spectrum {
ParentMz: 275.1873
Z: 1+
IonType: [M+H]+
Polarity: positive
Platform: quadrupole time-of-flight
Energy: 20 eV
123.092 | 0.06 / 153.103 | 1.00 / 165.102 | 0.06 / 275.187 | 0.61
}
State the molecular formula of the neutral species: C15H22N4O. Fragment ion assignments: 165.102 C9H13N2O+; 153.103 C8H13N2O+; 123.092 C7H11N2+. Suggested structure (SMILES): Cn1ccnc1C1OCCC1CNCC1(C#N)CCC1.
